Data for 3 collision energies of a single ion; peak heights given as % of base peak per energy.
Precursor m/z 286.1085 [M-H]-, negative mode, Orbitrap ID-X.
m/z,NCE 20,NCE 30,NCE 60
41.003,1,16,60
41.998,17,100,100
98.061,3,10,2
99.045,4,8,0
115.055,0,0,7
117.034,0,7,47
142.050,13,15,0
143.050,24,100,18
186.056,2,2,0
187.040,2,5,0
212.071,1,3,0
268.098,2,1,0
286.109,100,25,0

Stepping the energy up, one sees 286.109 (C16H16NO4-) lose its lead to 41.998 (CNO-).
1. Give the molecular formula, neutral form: C16H17NO4
2. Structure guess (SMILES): O=C(O)CCCCNC(=O)c1occc1-c1ccccc1
